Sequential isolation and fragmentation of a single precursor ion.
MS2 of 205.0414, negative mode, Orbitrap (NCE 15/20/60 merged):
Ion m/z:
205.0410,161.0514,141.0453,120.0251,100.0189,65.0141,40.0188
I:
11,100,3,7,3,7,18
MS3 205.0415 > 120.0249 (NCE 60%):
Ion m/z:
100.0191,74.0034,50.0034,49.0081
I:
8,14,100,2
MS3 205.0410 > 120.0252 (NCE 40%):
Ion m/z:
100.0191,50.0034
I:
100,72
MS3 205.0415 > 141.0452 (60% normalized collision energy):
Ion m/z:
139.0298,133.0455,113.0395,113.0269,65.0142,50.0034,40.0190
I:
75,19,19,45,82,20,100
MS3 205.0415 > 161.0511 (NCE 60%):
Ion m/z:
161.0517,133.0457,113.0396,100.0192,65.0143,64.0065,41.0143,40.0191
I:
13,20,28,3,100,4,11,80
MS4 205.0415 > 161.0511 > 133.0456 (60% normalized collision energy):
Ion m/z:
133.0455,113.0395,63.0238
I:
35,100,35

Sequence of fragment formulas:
C10H6FN2O2- -(CHFO2)-> C9H5N2-
C10H6FN2O2- -(CO2)-> C9H6FN2- -(N2)-> C9H6F-
In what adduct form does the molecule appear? [M-H]-. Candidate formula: C10H7FN2O2. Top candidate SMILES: O=C(O)c1cc(-c2ccc(F)cc2)n[nH]1. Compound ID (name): 5-(4-fluorophenyl)-1H-pyrazole-3-carboxylic acid.
